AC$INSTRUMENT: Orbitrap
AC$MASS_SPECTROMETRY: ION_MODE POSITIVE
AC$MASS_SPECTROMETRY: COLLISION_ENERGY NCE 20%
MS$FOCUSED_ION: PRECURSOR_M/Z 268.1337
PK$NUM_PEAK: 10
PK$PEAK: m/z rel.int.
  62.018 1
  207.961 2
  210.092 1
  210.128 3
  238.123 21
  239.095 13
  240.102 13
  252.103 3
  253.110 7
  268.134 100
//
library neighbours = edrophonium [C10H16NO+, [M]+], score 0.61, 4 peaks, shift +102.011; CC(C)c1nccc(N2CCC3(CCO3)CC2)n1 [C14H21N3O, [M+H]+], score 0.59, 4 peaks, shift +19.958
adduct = [M+H]+
neutral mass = 267.1259
candidate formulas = C17H17NO2 (+1.9 ppm), C14H18FNO3 (-2.4 ppm), C7H15F2N7O2 (+3.3 ppm); 10 CHNOPSFCl formulas within 5 ppm
formula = C17H17NO2
rdbe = 10
groups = aniline nitrogen, benzene ring
smiles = CCc1cccc2c1N(C)Cc1cc3c(cc1-2)OCO3
name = HLY78
